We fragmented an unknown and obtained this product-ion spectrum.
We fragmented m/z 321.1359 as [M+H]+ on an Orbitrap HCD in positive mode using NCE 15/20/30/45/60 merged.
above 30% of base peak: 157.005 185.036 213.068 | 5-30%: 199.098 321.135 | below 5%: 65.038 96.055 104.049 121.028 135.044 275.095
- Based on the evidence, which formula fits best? C17H21ClN2O2
- Can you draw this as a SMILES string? O(CC)c1c(Cl)cc(CNCc2ccccn2)cc1OCC
